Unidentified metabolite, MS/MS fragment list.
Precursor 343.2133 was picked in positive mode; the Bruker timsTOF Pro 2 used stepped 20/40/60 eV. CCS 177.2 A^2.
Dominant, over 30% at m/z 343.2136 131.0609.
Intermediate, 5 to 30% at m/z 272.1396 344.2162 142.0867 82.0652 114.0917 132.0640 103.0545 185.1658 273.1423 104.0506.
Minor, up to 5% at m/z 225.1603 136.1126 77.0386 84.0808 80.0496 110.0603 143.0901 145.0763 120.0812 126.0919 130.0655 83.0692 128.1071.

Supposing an [M+H]+ ion, M works out to 343.2133 - 1.0073 = 342.2060 Da.
Within 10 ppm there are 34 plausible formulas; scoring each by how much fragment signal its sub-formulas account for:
C12H26N10S -0.7 ppm, 48%
C19H26N4O2 +1.3 ppm, 81%
C12H23FN10O +5.8 ppm, 72%
C17H25F3N4 +8.5 ppm, 48%
C15H22N10 +9.2 ppm, 48%
C19H26N4O2 is favoured by the fragmentation data (+1.3 ppm; RDBE 9).
Main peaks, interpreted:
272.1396 C15H18N3O2+, loss of pyrrolidine (C4H9N)
185.1658 C10H21N2O+, loss of C9H6N2O
142.0867 C7H12NO2+, loss of C12H15N3
131.0609 C8H7N2+, loss of C11H20N2O2
114.0917 C6H12NO+, loss of C13H15N3O
104.0506 C7H6N+, loss of C12H21N3O2
82.0652 C5H8N+, loss of C14H19N3O2
Fragments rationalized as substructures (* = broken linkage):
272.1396 *CC1CC(OC)CN1C(=O)Cn1ncc2ccccc21
185.1658 *N1CC(OC)CC1CN1CCCC1
131.0609 *Cn1ncc2ccccc21
114.0917 *CC1CC(OC)CN1*
Match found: C19H26N4O2 / COC1CC(CN2CCCC2)N(C(=O)Cn2ncc3ccccc32)C1
